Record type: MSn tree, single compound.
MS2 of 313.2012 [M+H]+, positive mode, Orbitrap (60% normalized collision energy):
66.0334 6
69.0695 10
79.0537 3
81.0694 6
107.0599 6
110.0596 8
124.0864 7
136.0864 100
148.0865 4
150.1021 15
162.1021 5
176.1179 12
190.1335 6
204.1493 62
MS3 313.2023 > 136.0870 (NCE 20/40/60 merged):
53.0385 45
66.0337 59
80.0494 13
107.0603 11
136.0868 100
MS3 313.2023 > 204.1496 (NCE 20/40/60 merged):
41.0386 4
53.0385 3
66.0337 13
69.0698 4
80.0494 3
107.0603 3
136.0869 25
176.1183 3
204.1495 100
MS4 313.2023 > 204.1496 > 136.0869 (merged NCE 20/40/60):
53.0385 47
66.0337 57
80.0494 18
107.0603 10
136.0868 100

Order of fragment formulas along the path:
C18H25N4O+ -(C11H15NO)-> C7H10N3+
C18H25N4O+ -(C6H7NO)-> C12H18N3+ -(C5H8)-> C7H10N3+
FORMULA: C18H24N4O
SMILES: Cc1cc(OCC2CCN(c3ncnc(C)c3C)CC2)ccn1
